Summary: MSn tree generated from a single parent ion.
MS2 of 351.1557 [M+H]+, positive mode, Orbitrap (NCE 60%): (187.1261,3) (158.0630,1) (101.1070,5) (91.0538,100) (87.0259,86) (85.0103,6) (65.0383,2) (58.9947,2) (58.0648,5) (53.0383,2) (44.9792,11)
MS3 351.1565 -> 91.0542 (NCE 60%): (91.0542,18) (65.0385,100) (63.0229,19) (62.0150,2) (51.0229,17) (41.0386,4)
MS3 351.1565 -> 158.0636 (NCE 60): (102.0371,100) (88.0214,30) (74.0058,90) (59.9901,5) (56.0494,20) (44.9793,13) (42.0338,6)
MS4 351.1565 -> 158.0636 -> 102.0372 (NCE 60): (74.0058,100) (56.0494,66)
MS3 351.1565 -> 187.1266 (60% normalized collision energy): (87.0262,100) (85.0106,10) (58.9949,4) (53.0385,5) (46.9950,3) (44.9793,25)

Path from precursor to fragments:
C18H27N2OS2+ -(C11H20N2OS2)-> C7H7+
C18H27N2OS2+ -(C11H15NS)-> C7H12NOS+ -(C3H4O)-> C4H8NS+
C18H27N2OS2+ -(C9H8OS)-> C9H19N2S+
FORMULA	C18H26N2OS2
SMILES	O=C(CSCc1ccccc1)N1CCCN(C2CCSC2)CC1
NAME	2-(benzylsulfanyl)-1-[4-(thiolan-3-yl)-1,4-diazepan-1-yl]ethan-1-one
